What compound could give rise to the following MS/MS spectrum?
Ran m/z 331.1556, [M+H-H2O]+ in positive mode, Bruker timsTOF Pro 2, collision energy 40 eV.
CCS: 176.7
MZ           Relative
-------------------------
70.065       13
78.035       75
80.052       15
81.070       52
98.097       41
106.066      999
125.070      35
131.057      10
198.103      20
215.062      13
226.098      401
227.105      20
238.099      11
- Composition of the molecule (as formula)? C20H20N4O2
- SMILES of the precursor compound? Cc1cc(=O)c(C(=O)Nc2ccccc2NCCc2ccccn2)c[nH]1
